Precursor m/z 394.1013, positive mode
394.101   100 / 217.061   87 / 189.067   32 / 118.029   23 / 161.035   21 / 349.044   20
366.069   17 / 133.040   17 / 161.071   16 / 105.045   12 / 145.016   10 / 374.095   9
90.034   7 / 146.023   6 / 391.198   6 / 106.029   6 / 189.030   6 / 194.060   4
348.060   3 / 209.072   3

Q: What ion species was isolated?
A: [M+H]+
Q: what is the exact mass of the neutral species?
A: 393.0936
Q: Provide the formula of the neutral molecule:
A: C18H14F3N3O4
Q: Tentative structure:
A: CCn1c(=O)[nH]c2cc(C(=O)Nc3ccccc3OC(F)(F)F)ccc2c1=O
Q: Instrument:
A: Bruker timsTOF Pro 2
Q: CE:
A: 20/40/60 eV combined
Q: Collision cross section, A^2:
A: 190.7
